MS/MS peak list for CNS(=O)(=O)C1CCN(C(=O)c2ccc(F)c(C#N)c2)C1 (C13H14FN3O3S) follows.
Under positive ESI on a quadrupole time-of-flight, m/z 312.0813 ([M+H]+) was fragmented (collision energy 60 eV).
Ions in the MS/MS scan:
big peaks, >30%	148.0309,120.0247,100.0186
mid-size peaks, 5-30%	149.0295,148.0197,99.0108
small peaks, <5%	138.0353,93.0141
Ion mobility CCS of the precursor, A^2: 170.6
